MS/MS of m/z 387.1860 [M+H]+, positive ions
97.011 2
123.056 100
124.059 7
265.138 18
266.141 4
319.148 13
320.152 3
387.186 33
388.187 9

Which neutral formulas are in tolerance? C16H29ClF2N2O4 (+0.9 ppm), C20H26N4O2S (+2.8 ppm), C16H26N4O7 (-3.7 ppm), C18H36Cl2O2S (-6.7 ppm); 90 CHNOPSFCl formulas within 10 ppm
Chemical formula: C20H26N4O2S
Interpreted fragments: 319.148 C17H23N2O2S+, 265.138 C14H21N2OS+, 123.056 C6H7N2O+
Give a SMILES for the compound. CC(=O)N(Cc1ccsc1)C1CC12CCN(C(=O)CCn1cccn1)CC2
Which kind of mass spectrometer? Bruker timsTOF Pro 2
Which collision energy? 20 eV
Collision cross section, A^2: 191.3
